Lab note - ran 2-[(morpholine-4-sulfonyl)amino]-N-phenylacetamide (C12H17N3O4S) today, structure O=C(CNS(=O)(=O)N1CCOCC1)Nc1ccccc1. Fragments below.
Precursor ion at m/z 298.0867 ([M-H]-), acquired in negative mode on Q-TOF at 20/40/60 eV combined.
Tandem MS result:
{64.971, 6} [HO2S-]|{91.982, 10} [CH2NO2S-]|{92.051, 4} [C6H6N-]|{211.019, 100} [C8H7N2O3S-]|{298.088, 16} [C12H16N3O4S-]
CCS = 169.2
